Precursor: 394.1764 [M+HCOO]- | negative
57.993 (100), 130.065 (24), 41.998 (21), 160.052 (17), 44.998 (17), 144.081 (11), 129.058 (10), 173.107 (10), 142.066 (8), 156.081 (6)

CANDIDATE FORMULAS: C13H27N5O4S (-0.5 ppm), C18H27ClF3N (-0.6 ppm), C14H20FN9O (+2.0 ppm), C21H23N3O2 (-2.4 ppm), C15H28ClN3O4 (+3.9 ppm); 18 CHNOPSFCl formulas within 5 ppm
FORMULA: C21H23N3O2
PRECURSOR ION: C22H24N3O4-
CLASS: Tryptamines and derivatives
GROUPS: amide; secondary amine; benzene ring; indole
NAME: Panobinostat
SMILES: Cc1[nH]c2ccccc2c1CCNCc1ccc(C=CC(=O)NO)cc1
INSTRUMENT: Orbitrap ID-X
COLLISION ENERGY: NCE 60%
